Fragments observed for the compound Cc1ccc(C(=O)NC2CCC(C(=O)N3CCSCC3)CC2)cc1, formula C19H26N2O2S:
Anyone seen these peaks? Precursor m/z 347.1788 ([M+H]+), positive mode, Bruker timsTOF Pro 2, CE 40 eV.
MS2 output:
mz	Abund
81.071	48
91.055	232
104.054	69
119.050	1000
CCS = 189.2
